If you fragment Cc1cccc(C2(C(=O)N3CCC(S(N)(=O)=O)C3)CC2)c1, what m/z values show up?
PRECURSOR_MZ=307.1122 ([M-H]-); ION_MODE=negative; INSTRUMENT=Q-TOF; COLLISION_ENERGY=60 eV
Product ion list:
61.971 15 NOS-
63.964 19 O2S-
78.974 21 HNO2S-
79.982 100 H2NO2S-
CCS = 175.3
